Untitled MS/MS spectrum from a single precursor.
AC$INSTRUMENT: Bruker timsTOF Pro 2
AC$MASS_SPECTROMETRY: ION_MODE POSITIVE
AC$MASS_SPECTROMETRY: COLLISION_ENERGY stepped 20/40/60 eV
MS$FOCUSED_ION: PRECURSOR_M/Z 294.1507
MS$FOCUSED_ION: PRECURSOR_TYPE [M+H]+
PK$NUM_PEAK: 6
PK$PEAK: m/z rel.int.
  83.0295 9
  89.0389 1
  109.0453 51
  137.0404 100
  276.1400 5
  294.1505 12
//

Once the [M+H]+ adduct is accounted for, M = 294.1507 - 1.0073 = 293.1434 Da.
19 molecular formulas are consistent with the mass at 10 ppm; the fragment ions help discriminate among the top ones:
C16H20FNO3 +2.4 ppm, 100%
C19H19NO2 +6.3 ppm, 64%
C9H17F2N7O2 +7.7 ppm, 39%
The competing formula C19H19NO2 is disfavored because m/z 109.0453, explained by C16H20FNO3 as C7H6F+, is not a subformula ion of it.
The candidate C16H20FNO3 wins on explained fragment intensity; error +2.4 ppm, RDBE 7.
Annotated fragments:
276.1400 C16H19FNO2+, loss of water (H2O)
137.0404 C8H6FO+, loss of C8H15NO2
109.0453 C7H6F+, loss of C9H15NO3; fluorobenzyl
Verdict: 3-[1-(3-fluoro-5-methylbenzoyl)piperidin-3-yl]propanoic acid, formula C16H20FNO3, SMILES Cc1cc(F)cc(C(=O)N2CCCC(CCC(=O)O)C2)c1.
Stereochemical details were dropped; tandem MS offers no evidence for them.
